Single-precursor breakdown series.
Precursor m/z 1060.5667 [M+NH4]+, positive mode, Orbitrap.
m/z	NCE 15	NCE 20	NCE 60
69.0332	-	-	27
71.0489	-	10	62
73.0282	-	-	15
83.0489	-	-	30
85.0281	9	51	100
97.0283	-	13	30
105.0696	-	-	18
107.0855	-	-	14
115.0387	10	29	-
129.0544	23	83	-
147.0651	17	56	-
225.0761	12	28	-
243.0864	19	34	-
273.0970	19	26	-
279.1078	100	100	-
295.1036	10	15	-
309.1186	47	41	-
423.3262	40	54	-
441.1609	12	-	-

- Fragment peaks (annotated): 441.1609 C17H29O13+, 309.1186 C12H21O9+, 147.0651 C6H11O4+, 129.0544 C6H9O3+, 115.0387 C5H7O3+, 97.0283 C5H5O2+, 85.0281 C4H5O2+, 83.0489 C5H7O+
- Composition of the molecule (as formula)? C52H82O21
- What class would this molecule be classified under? Terpene glycosides
- Which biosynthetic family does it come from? Terpenoids / Triterpenoids
- Propose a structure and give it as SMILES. C=C1CCC2(C(=O)OC3OC(CO)C(O)C(O)C3O)CCC3(C)C(=CCC4C5(C)CCC(OC6OC(CO)C(OC7OC(C)C(O)C(O)C7O)C(OC7OCC(O)C(O)C7O)C6O)C(C)(C)C5CCC43C)C2C1
